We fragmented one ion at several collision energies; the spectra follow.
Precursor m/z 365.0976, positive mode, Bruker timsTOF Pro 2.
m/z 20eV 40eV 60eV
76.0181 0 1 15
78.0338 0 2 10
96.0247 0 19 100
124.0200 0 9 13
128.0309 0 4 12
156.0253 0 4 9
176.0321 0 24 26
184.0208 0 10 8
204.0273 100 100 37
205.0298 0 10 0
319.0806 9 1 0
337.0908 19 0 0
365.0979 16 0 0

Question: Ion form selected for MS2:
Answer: [M+H]+
Question: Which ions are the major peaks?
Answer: 204.0273 C8H5F3NO2+; 184.0208 C8H4F2NO2+; 176.0321 C7H5F3NO+; 128.0309 C6H4F2N+; 76.0181 C5H2N+
Question: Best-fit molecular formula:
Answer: C15H11F3N6O2
Question: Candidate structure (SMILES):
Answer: O=C(Nc1cccc(-n2cnnn2)c1)c1cccnc1OCC(F)(F)F
